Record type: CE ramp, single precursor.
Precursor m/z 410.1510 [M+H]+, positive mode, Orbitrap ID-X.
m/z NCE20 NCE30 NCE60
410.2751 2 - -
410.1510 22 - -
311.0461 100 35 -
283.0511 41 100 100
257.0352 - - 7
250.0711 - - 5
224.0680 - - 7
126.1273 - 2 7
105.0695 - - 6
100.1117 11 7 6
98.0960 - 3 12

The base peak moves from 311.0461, C14H10F3N2OS+, at the lowest energy to 283.0511, C13H10F3N2S+, at the highest.
- Molecular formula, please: C20H22F3N3OS
- Enter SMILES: S(c1nc(-c2ccccc2)cc(C(F)(F)F)n1)C(C)C(=O)N1CCCC(C)C1
- What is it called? 1-(3-methylpiperidin-1-yl)-2-{[4-phenyl-6-(trifluoromethyl)pyrimidin-2-yl]sulfanyl}propan-1-one
